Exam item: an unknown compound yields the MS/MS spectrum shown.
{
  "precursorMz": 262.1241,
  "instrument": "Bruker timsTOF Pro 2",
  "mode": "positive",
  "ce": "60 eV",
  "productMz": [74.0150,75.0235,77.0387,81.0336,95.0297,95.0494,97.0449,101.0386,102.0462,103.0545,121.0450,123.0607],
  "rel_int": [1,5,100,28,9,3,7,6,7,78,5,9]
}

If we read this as [M+H]+, the neutral should be 262.1241 - 1.0073 = 261.1168 Da.
Elemental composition C15H16FNO2 (+1.2 ppm, RDBE 8), picked from 13 formulas within 10 ppm.
Interpreting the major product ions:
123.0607 C8H8F+, loss of C7H9NO2
103.0545 C8H7+, loss of C7H10FNO2
95.0297 C6H4F+, loss of C9H13NO2
81.0336 C5H5O+, loss of C10H12FNO
77.0387 C6H5+, loss of C9H12FNO2; phenyl
Parts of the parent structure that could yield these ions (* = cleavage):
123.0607 *C(C)c1cccc(F)c1
103.0545 *c1cccc(C(*)C)c1
95.0297 *c1cccc(F)c1
81.0336 *Cc1ccco1
The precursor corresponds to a C15H16FNO2 species with structure CC(NC(=O)CCc1ccco1)c1cccc(F)c1.
